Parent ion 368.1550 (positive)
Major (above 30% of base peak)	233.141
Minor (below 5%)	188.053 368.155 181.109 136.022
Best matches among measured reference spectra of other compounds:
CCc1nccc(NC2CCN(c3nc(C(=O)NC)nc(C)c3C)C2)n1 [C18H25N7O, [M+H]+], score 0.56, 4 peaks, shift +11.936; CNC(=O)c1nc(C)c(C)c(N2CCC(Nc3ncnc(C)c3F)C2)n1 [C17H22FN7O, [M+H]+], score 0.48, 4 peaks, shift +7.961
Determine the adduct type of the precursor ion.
[M+H]+
Elemental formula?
C19H21N5OS
Product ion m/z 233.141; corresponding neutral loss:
C7H5NS
Molecular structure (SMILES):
c1ccc2sc(C3CCCN3c3cc(N4CCOCC4)ncn3)nc2c1
MS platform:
Bruker timsTOF Pro 2
Energy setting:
40 eV
CCS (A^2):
189.5
